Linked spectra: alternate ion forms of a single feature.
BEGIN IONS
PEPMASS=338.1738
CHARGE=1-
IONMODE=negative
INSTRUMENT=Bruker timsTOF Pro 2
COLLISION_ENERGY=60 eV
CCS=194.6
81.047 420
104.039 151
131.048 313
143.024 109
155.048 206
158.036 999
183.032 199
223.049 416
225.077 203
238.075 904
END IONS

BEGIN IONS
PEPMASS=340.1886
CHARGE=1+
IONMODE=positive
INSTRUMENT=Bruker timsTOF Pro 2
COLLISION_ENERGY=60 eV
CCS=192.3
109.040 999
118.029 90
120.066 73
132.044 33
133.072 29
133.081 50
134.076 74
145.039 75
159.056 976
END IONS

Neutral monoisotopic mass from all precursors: 339.1811 from 338.1738 as [M-H]-; 339.1813 from 340.1886 as [M+H]+.
1. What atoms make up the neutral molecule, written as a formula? C17H21N7O
2. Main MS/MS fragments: from the [M-H]- precursor, 183.032 C9H3N4O-, 81.047 C4H5N2-
3. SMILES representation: Cc1cc(C(=O)Nc2cccc(-c3nnnn3C)c2)nn1C(C)(C)C
